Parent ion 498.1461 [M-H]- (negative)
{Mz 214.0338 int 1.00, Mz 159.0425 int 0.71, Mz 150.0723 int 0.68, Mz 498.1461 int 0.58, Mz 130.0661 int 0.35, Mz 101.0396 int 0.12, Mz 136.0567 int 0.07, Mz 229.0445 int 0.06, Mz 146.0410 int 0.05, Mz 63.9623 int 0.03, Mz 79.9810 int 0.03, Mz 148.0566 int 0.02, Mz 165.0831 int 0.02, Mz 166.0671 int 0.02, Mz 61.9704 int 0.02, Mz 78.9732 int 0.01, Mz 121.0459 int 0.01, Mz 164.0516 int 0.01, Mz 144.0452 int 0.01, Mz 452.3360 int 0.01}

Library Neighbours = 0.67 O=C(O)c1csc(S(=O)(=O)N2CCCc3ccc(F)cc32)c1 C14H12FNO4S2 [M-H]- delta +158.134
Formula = C23H25F4N3O3S
Rdbe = 11
Smiles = O=C(C(Cc1cccc(C(F)(F)F)c1)NS(=O)(=O)c1cc(F)c2c(c1)CCNC2)N1CCCC1
Name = PFI-2
Instrument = Orbitrap ID-X, MSn scans merged into one pseudo-MS2
Collision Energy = merged NCE 20/40/45/60
